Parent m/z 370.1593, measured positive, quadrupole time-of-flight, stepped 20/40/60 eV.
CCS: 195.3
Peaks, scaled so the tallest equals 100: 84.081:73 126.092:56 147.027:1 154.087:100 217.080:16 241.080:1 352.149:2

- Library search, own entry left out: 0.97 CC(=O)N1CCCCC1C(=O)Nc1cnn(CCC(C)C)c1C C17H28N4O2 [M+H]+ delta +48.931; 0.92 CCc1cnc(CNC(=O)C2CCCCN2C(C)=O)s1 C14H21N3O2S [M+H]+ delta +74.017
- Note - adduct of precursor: [M+H]+
- Formula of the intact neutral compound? C20H23N3O2S
- Label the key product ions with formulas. 154.087 C8H12NO2+, 126.092 C7H12NO+, 84.081 C5H10N+
- Any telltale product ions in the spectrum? 84.081 = tetrahydropyridinium (piperidine type)
- Sum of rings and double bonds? 11
- Elucidated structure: CC(=O)N1CCCCC1C(=O)Nc1nc(-c2ccc3c(c2)CCC3)cs1
